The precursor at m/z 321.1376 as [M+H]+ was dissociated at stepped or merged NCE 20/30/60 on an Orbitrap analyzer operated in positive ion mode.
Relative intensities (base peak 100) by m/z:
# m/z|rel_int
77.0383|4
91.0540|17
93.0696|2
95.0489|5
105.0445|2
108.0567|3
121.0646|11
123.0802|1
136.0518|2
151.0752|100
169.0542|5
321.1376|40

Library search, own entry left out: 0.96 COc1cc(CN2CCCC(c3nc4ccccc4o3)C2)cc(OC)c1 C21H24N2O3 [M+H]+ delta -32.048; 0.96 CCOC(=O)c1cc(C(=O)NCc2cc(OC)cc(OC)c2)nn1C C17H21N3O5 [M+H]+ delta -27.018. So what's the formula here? C15H20N4O2S. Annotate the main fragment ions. 169.0542 C6H9N4S+; 151.0752 C9H11O2+; 121.0646 C8H9O+; 95.0489 C6H7O+; 91.0540 C7H7+; 77.0383 C6H5+. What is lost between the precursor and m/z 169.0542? C9H12O2. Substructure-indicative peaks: 91.0540 = benzyl/tropylium; 77.0383 = phenyl. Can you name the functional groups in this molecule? methoxy; tertiary amine; benzene ring; piperazine. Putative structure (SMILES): c1c(CN2CCN(c3cnsn3)CC2)cc(OC)cc1OC.
